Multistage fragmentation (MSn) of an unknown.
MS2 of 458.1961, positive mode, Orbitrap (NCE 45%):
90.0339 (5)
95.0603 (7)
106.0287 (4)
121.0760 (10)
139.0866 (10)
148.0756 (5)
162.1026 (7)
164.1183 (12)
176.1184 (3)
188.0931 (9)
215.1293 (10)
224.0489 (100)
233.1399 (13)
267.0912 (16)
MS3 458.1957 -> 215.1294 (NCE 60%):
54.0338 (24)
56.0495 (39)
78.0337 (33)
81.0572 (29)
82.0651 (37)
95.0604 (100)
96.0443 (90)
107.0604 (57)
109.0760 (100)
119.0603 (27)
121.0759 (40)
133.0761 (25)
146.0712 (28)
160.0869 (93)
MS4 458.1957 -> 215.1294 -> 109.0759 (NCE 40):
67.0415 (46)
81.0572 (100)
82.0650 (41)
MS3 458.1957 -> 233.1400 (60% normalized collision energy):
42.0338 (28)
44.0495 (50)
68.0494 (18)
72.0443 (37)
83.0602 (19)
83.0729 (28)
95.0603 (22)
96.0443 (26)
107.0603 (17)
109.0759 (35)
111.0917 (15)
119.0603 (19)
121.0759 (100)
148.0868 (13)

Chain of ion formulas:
C21H28N7O3S+ -(C9H13N3O3S)-> C12H15N4+ -(C6H6N2)-> C6H9N2+
C21H28N7O3S+ -(C9H11N3O2S)-> C12H17N4O+
adduct	[M+H]+
formula	C21H27N7O3S
smiles	CC(C)n1nnc2cc(S(=O)(=O)N(C)CC(=O)N3CCN(c4ccccn4)CC3)ccc21
